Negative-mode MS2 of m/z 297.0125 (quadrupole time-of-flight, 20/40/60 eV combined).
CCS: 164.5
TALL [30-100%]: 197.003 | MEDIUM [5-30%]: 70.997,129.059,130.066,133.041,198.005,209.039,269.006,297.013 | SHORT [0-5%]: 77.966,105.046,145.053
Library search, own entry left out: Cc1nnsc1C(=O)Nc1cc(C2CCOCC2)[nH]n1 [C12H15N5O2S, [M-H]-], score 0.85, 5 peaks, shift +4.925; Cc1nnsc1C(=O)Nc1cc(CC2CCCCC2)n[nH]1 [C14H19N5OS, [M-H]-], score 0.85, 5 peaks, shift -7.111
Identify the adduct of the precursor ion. [M-H]-
Computed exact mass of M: 298.0194
Formulas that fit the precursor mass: C10H10N4O3S2 (+1.2 ppm), C9H12ClFN2O4S (+2.5 ppm), C11H3FN8S (+4.1 ppm), C19H7O2P (+4.7 ppm), C9H6F4N2O5 (-5.1 ppm); 77 CHNOPSFCl formulas within 10 ppm
Which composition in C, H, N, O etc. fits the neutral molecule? C10H10N4O3S2
Can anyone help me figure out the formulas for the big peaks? 197.003 C7H5N2O3S-, 77.966 NO2S-
Calc. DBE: 8
Functional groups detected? amide, sulfonamide, benzene ring
Structure, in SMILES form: c1cc(S(N)(=O)=O)ccc1NC(=O)c1snnc1C
Name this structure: 4-methyl-N-(4-sulfamoylphenyl)-1,2,3-thiadiazole-5-carboxamide
